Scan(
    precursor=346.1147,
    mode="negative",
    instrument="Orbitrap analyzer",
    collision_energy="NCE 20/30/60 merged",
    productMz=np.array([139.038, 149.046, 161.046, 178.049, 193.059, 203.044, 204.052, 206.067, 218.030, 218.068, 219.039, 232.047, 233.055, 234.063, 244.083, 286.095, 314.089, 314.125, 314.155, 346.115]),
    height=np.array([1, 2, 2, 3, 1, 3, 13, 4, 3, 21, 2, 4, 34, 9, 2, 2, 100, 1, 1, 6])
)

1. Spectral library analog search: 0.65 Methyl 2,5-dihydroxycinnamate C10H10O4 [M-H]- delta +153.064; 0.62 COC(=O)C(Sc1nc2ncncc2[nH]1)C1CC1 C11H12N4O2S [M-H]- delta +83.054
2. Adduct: [M-H]-
3. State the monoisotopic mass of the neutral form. 347.1230
4. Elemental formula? C15H17N5O5
5. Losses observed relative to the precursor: CH4O (methanol) to 314.089
6. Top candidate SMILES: C(Nc1nc2c(c(=O)n(C)c(=O)n2C)n1CC(=O)OC)c1ccco1
